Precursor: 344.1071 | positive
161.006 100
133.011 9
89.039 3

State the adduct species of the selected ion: [M+H]+
Suggest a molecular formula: C17H17N3O3S
SMILES: COC1CC(c2nnc(C)o2)N(C(=O)c2csc3ccccc23)C1
Which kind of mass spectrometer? Bruker timsTOF Pro 2
CE: 40 eV
Collision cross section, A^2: 253.3
